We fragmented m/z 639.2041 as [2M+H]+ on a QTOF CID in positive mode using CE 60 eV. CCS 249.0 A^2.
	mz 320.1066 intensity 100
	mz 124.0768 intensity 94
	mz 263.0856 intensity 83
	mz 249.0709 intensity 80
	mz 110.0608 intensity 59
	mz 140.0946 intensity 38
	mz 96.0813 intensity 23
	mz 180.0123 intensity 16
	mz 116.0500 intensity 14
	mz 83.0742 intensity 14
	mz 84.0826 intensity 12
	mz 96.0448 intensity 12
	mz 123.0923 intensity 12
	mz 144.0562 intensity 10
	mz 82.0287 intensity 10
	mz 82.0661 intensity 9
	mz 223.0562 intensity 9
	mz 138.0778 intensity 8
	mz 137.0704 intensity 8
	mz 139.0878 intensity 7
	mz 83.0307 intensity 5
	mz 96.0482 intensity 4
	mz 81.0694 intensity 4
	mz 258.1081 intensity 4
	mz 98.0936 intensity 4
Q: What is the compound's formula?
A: C15H17N3O3S
Q: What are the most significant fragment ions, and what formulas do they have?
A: 320.1066 C15H18N3O3S+; 124.0768 C7H10NO+; 110.0608 C6H8NO+
Q: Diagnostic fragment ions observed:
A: 84.0826 = tetrahydropyridinium (piperidine type)
Q: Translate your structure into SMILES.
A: Cc1cc(S(=O)(=O)N2CCCC3C(=O)NCC32)ccc1C#N
Q: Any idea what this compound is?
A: 4-{[(4aR,7aS)-5-oxo-octahydro-1H-pyrrolo[3,4-b]pyridin-1-yl]sulfonyl}-2-methylbenzonitrile
